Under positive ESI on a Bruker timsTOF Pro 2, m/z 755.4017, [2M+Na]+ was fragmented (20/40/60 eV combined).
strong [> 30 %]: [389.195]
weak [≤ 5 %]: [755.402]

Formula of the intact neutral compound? C21H26N4O2.
